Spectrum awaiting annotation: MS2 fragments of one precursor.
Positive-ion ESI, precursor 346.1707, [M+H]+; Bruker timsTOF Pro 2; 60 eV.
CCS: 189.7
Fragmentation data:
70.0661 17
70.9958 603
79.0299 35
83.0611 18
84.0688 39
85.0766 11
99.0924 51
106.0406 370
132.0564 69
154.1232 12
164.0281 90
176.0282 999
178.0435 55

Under [M+H]+, neutral M equals 346.1707 - 1.0073 = 345.1634 Da.
Formula: C17H23N5OS, +3.2 ppm, RDBE 9 (one of 45 candidates at 10 ppm).
Candidate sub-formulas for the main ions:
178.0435 C8H8N3S+, loss of C9H16N2O
176.0282 C8H6N3S+, loss of C9H18N2O
164.0281 C7H6N3S+, loss of C10H18N2O
99.0924 C5H11N2+, loss of C12H13N3OS
84.0688 C4H8N2+, loss of C13H16N3OS
79.0299 C4H3N2+, loss of C13H21N3OS
Substructure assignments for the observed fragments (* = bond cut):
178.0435 *Cc1csc(-c2ncccn2)n1
176.0282 *Cc1csc(-c2ncccn2)n1
164.0281 *c1csc(-c2ncccn2)n1
99.0924 *CN1CCN(*)CC1
The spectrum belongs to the C17H23N5OS compound CC(C)CC(=O)N1CCN(Cc2csc(-c3ncccn3)n2)CC1.
